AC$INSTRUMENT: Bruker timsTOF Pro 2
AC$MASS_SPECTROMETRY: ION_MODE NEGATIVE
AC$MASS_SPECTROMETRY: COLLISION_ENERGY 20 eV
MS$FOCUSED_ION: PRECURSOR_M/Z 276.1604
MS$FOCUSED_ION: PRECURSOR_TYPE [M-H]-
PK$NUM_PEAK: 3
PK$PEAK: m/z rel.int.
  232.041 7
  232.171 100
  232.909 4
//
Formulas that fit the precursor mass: C16H23NO3 (-0.4 ppm), C11H24ClN5O (+2.7 ppm), C13H24FNO4 (-4.5 ppm), C9H20FN7O2 (+5.1 ppm), C12H19N7O (+9.3 ppm); 10 CHNOPSFCl formulas within 10 ppm
Based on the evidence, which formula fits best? C16H23NO3
Precursor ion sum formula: C16H22NO3-
MS2 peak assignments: 232.171 C15H22NO-
Proposed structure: CCCC1(CO)CCN(C(C(=O)O)c2ccccc2)C1
